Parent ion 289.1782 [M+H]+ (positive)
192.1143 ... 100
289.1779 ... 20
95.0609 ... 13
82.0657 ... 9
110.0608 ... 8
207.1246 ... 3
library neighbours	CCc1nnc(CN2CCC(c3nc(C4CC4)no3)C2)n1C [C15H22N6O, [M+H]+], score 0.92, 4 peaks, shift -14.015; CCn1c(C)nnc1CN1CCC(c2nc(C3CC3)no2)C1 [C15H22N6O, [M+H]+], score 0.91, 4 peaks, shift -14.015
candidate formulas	C13H24F4O2 (-1.1 ppm), C12H25N4O2P (-2.0 ppm), C14H20N6O (+3.7 ppm), C16H26F2S (-4.9 ppm); 15 CHNOPSFCl formulas within 10 ppm
formula	C14H20N6O
groups	tertiary amine, pyrrolidine
smiles	CCn1ncnc1CN1CCC(c2nc(C3CC3)no2)C1
instrument	Bruker timsTOF Pro 2
collision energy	20/40/60 eV combined
ccs	166.5
